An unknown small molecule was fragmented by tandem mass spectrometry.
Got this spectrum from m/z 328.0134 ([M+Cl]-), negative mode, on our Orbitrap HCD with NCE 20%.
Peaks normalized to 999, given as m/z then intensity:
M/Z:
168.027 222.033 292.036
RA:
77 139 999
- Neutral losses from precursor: ClH (hydrogen chloride) to 292.036
- Give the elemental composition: C10H10F3N3O2S
- Propose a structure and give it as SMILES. CC(O)(CNC(=O)c1csc2cncn12)C(F)(F)F
